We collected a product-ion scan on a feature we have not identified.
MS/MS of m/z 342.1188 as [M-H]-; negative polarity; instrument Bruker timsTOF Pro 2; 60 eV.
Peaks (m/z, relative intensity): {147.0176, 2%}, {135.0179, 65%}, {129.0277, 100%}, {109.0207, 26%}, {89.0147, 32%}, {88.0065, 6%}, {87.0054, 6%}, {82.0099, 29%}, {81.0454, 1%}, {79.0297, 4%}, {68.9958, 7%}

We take [M-H]-, so the intact neutral weighs 342.1188 + 1.0073 = 343.1261 Da.
61 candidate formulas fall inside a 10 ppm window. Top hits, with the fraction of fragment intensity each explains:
C15H20F2N3O2P -0.1 ppm, 98%
C14H16F3N5O2 +1.4 ppm, 100%
C17H15F2N5O +4.7 ppm, 98%
A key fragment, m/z 68.9958, matches CF3- derived from C14H16F3N5O2 and has no counterpart in C17H15F2N5O.
The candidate C14H16F3N5O2 wins on explained fragment intensity; error +1.4 ppm, RDBE 8.
Going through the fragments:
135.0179 C4H2F3N2-, loss of C10H13N3O2
109.0207 C5H2FN2-, loss of C9H13F2N3O2
89.0147 C5HN2-, loss of C9H14F3N3O2
88.0065 C5N2-, loss of C9H15F3N3O2
68.9958 CF3-, loss of C13H15N5O2
Product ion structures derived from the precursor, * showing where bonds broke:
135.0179 *n1ccc(C(F)(F)F)n1
68.9958 *C(F)(F)F
Verdict: N-[(2S,3S)-2-(1-methyl-1H-pyrazol-5-yl)oxolan-3-yl]-2-[3-(trifluoromethyl)-1H-pyrazol-1-yl]acetamide, formula C14H16F3N5O2, SMILES Cn1nccc1C1OCCC1NC(=O)Cn1ccc(C(F)(F)F)n1.
